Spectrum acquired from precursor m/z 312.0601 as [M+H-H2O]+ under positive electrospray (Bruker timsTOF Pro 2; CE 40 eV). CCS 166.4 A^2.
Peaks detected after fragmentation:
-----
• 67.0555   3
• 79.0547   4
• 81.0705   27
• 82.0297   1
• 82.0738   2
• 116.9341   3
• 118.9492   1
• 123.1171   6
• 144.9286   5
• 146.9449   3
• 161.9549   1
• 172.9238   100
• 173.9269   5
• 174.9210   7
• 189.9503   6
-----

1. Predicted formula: C14H20BrNO3
2. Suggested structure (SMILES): C(NC(=O)c1coc(Br)c1)C(C)(O)C1CCCCC1
3. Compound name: 5-bromo-N-(2-cyclohexyl-2-hydroxypropyl)furan-3-carboxamide
